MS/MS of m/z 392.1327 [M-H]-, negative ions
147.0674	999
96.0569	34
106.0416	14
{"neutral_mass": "393.1413", "candidate_formulas": "C21H25F2NS2 (+0.8 ppm), C18H18F3N5O2 (-3.3 ppm), C10H28ClN7O3S2 (+4.1 ppm), C11H27N3O10S (-4.4 ppm); 127 CHNOPSFCl formulas within 10 ppm", "formula": "C18H18F3N5O2", "precursor_ion": "C18H17F3N5O2-", "fragments": "147.0674 C7H7N4-", "groups": "urea; benzene ring; pyrazole; pyrimidine; trifluoromethyl", "name": "3-{2-methylpyrazolo[1,5-a]pyrimidin-7-yl}-1-({4-[(2,2,2-trifluoroethoxy)methyl]phenyl}methyl)urea", "smiles": "Cc1cc2nccc(NC(=O)NCc3ccc(COCC(F)(F)F)cc3)n2n1", "instrument": "Bruker timsTOF Pro 2", "collision_energy": "40 eV", "ccs": "197.8"}
